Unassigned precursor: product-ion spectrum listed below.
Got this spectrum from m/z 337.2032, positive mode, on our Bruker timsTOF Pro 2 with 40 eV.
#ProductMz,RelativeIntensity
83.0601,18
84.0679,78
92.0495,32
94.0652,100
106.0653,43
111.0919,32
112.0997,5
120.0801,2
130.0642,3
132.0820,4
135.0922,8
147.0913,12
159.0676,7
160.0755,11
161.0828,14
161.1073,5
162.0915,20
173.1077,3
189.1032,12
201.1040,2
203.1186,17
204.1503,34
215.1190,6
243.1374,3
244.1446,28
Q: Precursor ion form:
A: [M+H]+
Q: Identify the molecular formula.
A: C20H24N4O
Q: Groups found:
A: lactam, tertiary amine, benzene ring, pyridine, piperazine
Q: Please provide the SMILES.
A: O=C1C(N2CCN(Cc3cccnc3)CC2)CCN1c1ccccc1
